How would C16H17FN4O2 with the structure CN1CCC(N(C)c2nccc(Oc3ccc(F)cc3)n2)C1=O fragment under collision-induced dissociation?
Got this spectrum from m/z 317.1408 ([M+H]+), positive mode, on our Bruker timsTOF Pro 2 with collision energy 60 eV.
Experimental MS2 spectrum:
strong (>30%): 93.0450 [C5H5N2+] 95.0291 [C6H4F+] 124.0562 134.0718 [C7H8N3+] 136.0562 189.0463 [C10H6FN2O+] 230.0725 [C12H9FN3O+] 246.1043 [C13H13FN3O+]
Collision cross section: 172.2
